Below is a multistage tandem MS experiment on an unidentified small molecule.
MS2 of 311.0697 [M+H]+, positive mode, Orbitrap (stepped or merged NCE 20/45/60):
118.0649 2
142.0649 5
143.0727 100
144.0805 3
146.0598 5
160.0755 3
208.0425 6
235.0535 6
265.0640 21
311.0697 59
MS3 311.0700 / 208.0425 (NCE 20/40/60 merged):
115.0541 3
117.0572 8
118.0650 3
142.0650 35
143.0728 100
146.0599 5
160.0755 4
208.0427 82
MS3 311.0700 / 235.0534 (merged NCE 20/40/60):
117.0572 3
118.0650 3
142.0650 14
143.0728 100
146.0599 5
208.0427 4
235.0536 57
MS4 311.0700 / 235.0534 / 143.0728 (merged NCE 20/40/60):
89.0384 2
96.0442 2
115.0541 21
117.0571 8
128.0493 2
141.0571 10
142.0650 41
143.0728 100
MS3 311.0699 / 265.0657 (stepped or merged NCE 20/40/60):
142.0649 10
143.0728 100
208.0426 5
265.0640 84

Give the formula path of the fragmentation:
C13H15N2O5S+, minus C3H5NO3 gives C10H10NO2S+
C13H15N2O5S+, minus C2H4O3 gives C11H11N2O2S+, minus CH2NO2S gives C10H9N+
C13H15N2O5S+, minus CH2O2 gives C12H13N2O3S+
1. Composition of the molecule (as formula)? C13H14N2O5S
2. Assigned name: (2S)-2-hydroxy-3-(8-methylquinoline-5-sulfonamido)propanoic acid
3. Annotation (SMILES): Cc1ccc(S(=O)(=O)NCC(O)C(=O)O)c2cccnc12
